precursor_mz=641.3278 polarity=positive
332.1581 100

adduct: [2M+Na]+
neutral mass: 309.1689
formula: C15H23N3O4
fragments: 332.1581 C15H23N3NaO4+
instrument: Bruker timsTOF Pro 2
collision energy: 40 eV
ccs: 267.9
